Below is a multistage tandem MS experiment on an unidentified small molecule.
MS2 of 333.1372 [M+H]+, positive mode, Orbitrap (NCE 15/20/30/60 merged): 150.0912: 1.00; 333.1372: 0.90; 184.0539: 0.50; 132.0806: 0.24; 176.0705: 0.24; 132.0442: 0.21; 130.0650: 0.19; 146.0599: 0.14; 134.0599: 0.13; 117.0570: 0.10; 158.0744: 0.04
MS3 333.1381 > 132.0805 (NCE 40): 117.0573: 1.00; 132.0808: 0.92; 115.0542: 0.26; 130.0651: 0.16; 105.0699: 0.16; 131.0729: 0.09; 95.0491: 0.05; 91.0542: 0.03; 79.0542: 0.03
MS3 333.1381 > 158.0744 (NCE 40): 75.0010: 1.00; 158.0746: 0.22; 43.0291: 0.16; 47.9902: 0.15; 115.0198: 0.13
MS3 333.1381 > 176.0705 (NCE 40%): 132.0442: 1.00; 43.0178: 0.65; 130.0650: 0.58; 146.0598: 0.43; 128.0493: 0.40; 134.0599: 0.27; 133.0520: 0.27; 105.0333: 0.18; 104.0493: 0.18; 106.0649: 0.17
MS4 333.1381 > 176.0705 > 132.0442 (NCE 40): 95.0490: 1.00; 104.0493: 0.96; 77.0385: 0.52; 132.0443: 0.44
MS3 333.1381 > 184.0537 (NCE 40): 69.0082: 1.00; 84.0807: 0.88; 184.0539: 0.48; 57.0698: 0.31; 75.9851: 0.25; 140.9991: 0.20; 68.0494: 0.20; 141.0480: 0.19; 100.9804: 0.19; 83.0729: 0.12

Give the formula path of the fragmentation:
C16H21N4O2S+ -(C7H11N3O2S)-> C9H10N+
C16H21N4O2S+ -(C10H9NO2)-> C6H12N3S+
C16H21N4O2S+ -(C6H11N3S)-> C10H10NO2+ -(C2H4O)-> C8H6NO+
C16H21N4O2S+ -(C9H11NO)-> C7H10N3OS+
- Which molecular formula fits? C16H20N4O2S
- Proposed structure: CCCCc1nnc(NC(=O)N2CC(CO)c3ccccc32)s1
